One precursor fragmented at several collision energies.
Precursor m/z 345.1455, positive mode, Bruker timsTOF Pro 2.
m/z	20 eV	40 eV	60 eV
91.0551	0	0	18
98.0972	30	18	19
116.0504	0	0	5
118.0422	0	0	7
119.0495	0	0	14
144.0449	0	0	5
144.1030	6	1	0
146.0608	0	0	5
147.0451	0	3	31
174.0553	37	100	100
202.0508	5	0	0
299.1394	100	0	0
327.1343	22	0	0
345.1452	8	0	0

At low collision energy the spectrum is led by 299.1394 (C17H19N2O3+); at high energy, 174.0553 (C10H8NO2+) takes over.
Q: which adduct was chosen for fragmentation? [M+H]+
Fragmentation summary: 327.1343 C18H19N2O4+; 299.1394 C17H19N2O3+; 174.0553 C10H8NO2+; 147.0451 C9H7O2+; 119.0495 C8H7O+; 98.0972 C6H12N+; 91.0551 C7H7+
Formula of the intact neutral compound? C18H20N2O5
Molecular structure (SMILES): Cc1ccc2c(c1)C(=O)N(CC(=O)N1CCCC(C)C1C(=O)O)C2=O
